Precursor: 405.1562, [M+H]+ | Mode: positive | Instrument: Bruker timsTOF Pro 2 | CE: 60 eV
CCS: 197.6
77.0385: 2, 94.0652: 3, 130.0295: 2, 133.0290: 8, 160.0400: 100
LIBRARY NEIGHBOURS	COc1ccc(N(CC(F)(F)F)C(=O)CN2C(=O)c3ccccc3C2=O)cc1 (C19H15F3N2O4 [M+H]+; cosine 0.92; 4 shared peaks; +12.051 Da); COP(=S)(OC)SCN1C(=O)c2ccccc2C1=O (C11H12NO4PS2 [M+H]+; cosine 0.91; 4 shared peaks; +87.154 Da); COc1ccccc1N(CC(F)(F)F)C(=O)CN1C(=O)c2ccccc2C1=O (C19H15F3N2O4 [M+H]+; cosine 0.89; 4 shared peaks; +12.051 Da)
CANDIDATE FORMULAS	C22H26ClFN2S (0.0 ppm), C15H26ClN6O3P (-0.8 ppm), C22H20N4O4 (+1.2 ppm), C16H26Cl2N6O2 (-1.3 ppm), C12H26FN4O8P (+4.2 ppm); 151 CHNOPSFCl formulas within 10 ppm
FORMULA	C22H20N4O4
FRAGMENTS	160.0400 C9H6NO2+, 133.0290 C8H5O2+
SMILES	Cc1c(NC(=O)CCN2C(=O)c3ccccc3C2=O)c(=O)n(-c2ccccc2)n1C
